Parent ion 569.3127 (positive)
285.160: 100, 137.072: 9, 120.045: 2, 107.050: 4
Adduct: [2M+H]+
Formula: C17H20N2O2
Diagnostic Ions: 107.050 = hydroxybenzyl
Name: N-[4-(4-hydroxyphenyl)butan-2-yl]-2-(pyridin-3-yl)acetamide
Smiles: CC(CCc1ccc(O)cc1)NC(=O)Cc1cccnc1
Instrument: Bruker timsTOF Pro 2
Collision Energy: stepped 20/40/60 eV
Ccs: 226.6
